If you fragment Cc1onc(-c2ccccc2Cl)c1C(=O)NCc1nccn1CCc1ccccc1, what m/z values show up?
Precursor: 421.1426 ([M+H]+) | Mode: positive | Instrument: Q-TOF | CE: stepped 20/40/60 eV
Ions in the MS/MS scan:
30-100% at m/z 178.0064 [C9H5ClNO+] 185.1083 421.1440 [C23H22ClN4O2+].
5-30% at m/z 105.0706 [C8H9+] 150.0115 [C8H5ClN+] 169.0773 170.0845 [C11H10N2+].
0-5% at m/z 81.0453 [C4H5N2+] 117.0707 156.0692 173.1080 [C11H13N2+] 183.0927.
Ion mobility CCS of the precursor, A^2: 193.5
